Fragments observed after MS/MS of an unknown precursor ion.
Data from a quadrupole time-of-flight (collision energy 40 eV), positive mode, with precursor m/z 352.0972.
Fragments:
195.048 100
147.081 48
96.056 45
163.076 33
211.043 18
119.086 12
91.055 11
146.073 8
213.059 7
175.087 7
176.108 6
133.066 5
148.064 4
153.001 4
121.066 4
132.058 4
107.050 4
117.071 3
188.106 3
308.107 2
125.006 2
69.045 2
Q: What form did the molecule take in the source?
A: [M+H]+
Q: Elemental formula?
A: C15H17N3O5S
Q: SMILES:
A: Cn1ncc(NS(=O)(=O)c2ccc3c(c2)CC(C)(C)O3)c1C(=O)O
